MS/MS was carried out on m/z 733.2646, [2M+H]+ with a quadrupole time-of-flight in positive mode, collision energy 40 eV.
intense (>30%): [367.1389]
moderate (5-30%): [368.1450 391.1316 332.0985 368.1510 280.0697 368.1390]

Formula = C17H17F3N4O2
Groups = amide; benzene ring; morpholine; pyrimidine; trifluoromethyl
Smiles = O=C(c1cccc(CNc2nccc(C(F)(F)F)n2)c1)N1CCOCC1
